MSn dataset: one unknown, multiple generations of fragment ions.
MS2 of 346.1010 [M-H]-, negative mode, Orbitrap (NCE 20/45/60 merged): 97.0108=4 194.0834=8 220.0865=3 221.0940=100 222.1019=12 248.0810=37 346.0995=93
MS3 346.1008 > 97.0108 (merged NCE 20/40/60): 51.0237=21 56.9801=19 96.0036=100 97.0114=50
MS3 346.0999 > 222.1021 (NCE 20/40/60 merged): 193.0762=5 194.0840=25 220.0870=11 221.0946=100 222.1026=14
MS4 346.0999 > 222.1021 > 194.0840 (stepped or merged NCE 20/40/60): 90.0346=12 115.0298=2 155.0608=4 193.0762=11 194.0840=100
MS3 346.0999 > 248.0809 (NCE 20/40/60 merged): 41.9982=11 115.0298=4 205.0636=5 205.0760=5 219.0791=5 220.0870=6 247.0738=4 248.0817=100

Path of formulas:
C20H16N3OS- -(C15H11N3O)-> C5H5S-
C20H16N3OS- -(C6H4OS)-> C14H12N3- -(CH2N)-> C13H10N2-
Q: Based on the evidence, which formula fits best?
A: C20H17N3OS
Q: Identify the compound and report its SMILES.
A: Cc1ccc2nc(-c3ccc(NC(=O)Cc4cccs4)cc3)[nH]c2c1
